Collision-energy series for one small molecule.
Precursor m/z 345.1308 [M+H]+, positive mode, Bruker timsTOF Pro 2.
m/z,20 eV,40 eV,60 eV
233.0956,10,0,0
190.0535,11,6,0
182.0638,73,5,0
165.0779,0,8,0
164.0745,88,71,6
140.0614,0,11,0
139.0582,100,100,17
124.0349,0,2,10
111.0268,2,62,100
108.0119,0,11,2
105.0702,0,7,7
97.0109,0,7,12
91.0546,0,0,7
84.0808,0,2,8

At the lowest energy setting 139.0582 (C8H11S+) is the base peak; at the highest, 111.0268 (C6H7S+) is.
Question: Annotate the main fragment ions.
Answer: 190.0535 C7H12NO3S+; 182.0638 C9H12NOS+; 164.0745 C6H14NO2S+; 139.0582 C8H11S+; 111.0268 C6H7S+; 108.0119 C2H6NO2S+; 97.0109 C5H5S+
Question: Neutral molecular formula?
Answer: C15H24N2O3S2
Question: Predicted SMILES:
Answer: Cc1ccc(CC(C)NC(=O)N2CCS(=O)(=O)C(C)C2C)s1
